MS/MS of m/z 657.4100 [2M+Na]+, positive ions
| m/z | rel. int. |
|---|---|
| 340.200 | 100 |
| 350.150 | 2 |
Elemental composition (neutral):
C18H27N3O2
Give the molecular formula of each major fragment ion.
340.200 C18H27N3NaO2+
Instrument:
Bruker timsTOF Pro 2
Which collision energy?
20/40/60 eV combined
Collision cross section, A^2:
249.2
